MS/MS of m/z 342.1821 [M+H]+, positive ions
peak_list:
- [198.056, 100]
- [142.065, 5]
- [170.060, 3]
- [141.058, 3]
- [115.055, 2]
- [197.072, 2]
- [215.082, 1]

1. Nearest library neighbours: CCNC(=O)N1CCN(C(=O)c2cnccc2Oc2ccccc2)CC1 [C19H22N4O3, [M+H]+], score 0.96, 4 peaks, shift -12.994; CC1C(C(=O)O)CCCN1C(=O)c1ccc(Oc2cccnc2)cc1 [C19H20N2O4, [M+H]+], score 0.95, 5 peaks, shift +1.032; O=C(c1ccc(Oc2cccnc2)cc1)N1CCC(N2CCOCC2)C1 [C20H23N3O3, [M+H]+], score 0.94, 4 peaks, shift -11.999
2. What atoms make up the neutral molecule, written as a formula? C19H23N3O3
3. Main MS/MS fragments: 198.056 C12H8NO2+, 170.060 C11H8NO+, 142.065 C10H8N+
4. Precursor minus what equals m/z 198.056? C7H16N2O
5. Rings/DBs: 10
6. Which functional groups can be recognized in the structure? amide; benzene ring; pyridine
7. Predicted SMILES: CCC(C)NC(=O)CCNC(=O)c1ccc(Oc2cccnc2)cc1
8. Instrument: Bruker timsTOF Pro 2
9. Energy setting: 40 eV
10. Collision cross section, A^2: 195.0
